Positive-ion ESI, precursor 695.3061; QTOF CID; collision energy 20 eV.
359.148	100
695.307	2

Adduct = [2M+Na]+
Formula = C19H20N4O2
